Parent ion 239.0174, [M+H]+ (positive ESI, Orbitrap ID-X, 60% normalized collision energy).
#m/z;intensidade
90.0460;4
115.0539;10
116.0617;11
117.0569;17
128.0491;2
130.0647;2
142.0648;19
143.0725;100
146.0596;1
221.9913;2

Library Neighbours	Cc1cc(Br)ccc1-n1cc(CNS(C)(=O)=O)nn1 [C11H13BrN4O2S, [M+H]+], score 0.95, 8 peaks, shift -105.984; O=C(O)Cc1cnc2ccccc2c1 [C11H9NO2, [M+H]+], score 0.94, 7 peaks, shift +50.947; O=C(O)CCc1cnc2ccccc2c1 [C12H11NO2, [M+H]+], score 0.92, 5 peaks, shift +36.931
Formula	C10H11BrN2
Np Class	Alkaloids > Tryptophan alkaloids > Simple indole alkaloids
Smiles	NCCc1c[nH]c2cc(Br)ccc12
Name	2-(6-bromo-1H-indol-3-yl)ethanamine
